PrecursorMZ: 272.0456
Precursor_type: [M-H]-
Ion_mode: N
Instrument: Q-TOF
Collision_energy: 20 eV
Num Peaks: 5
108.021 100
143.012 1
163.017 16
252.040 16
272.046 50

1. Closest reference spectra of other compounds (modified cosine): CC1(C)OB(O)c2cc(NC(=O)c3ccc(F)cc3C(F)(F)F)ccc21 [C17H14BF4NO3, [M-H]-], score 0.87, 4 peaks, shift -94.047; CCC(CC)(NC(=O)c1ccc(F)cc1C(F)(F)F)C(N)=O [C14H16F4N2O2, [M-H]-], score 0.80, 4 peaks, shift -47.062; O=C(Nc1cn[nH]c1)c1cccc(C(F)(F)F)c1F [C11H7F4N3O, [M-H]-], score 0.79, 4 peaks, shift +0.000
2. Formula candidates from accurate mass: C7H13ClFN3O5 (+0.4 ppm), C11H7F4N3O (+1.3 ppm), C9H17Cl2NO4 (-2.1 ppm), C9H12FN5S2 (+3.9 ppm), C8H9ClFN7O (-4.5 ppm); 34 CHNOPSFCl formulas within 10 ppm
3. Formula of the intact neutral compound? C11H7F4N3O
4. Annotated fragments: 252.040 C11H5F3N3O-; 163.017 C7H3F4-; 108.021 C4H2N3O-
5. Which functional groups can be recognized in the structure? amide, benzene ring, pyrazole, trifluoromethyl, aryl fluoride
6. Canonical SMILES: O=C(Nc1cc[nH]n1)c1cccc(C(F)(F)F)c1F
7. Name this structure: 2-fluoro-N-(1H-pyrazol-3-yl)-3-(trifluoromethyl)benzamide
